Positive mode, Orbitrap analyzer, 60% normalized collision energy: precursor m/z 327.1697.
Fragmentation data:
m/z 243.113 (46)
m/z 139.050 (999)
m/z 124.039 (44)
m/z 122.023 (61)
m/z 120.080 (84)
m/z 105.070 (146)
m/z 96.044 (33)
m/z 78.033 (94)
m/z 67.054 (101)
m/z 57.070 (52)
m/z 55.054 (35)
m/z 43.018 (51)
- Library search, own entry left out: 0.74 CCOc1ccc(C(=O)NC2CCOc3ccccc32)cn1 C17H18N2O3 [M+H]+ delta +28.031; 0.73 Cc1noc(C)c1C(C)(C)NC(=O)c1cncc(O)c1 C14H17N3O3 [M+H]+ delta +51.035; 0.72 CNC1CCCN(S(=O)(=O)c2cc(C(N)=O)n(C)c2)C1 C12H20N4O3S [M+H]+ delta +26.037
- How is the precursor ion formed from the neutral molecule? [M+H]+
- Which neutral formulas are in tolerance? C19H22N2O3 (-1.9 ppm), C11H24ClFN6O2 (-2.8 ppm), C13H27ClN2O5 (+4.8 ppm); 20 CHNOPSFCl formulas within 5 ppm
- So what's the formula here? C19H22N2O3
- Can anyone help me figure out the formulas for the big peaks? 139.050 C6H7N2O2+; 122.023 C6H4NO2+; 120.080 C8H10N+; 105.070 C8H9+; 78.033 C5H4N+; 67.054 C5H7+; 57.070 C4H9+; 43.018 C2H3O+
- What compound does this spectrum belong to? 6-(oxan-4-yloxy)-N-(1-phenylethyl)pyridine-3-carboxamide
- Assigned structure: CC(NC(=O)c1ccc(OC2CCOCC2)nc1)c1ccccc1
